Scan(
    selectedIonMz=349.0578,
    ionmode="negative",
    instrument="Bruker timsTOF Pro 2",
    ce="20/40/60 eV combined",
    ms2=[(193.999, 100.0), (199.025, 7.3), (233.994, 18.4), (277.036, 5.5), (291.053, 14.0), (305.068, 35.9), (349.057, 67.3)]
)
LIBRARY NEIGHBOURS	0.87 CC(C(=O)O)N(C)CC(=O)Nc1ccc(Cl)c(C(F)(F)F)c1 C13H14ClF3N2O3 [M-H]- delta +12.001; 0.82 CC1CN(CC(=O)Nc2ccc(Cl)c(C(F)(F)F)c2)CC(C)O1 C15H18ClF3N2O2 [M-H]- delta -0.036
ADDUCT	[M-H]-
NEUTRAL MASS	350.0645
CANDIDATE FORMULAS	C14H14ClF3N2O3 (+1.6 ppm), C14H19FO5S2 (-2.0 ppm), C9H18Cl2F2N6S (-2.3 ppm), C10H16F2O11 (-2.8 ppm), C11H15ClN4O7 (+6.1 ppm); 132 CHNOPSFCl formulas within 10 ppm
FORMULA	C14H14ClF3N2O3
PRECURSOR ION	C14H13ClF3N2O3-
SMILES	c1(C(F)(F)F)cc(NC(=O)CN(C)C2CCOC2=O)ccc1Cl
